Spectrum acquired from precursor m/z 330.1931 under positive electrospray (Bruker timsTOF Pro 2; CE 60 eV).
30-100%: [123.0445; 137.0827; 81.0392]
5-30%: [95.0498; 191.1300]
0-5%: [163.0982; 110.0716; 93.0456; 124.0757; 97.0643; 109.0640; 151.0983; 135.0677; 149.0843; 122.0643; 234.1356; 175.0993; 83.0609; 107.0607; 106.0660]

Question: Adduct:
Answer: [M+H]+
Question: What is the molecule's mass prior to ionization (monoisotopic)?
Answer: 329.1852
Question: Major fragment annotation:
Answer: 137.0827 C6H9N4+; 123.0445 C7H7O2+; 95.0498 C6H7O+
Question: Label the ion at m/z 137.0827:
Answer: C6H9N4+
Question: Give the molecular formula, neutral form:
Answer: C17H23N5O2
Question: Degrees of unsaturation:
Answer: 9
Question: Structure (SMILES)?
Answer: CNc1cc(N2CCC(NC(=O)c3cc(C)oc3C)CC2)ncn1
